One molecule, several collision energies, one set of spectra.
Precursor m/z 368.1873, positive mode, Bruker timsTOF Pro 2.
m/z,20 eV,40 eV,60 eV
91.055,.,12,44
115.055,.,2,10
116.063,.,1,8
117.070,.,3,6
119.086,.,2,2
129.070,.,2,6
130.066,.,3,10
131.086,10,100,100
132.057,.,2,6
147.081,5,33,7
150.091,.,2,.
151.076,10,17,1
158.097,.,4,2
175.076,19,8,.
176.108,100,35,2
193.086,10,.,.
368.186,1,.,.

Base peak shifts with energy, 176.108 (C11H14NO+) first, then 131.086 (C10H11+) at the top of the ramp.
{"adduct": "[M+H]+", "formula": "C22H25NO4", "smiles": "C1CCC(C(=O)NC(C)(CC(=O)O)c2cccc(OC)c2)c2ccccc21"}
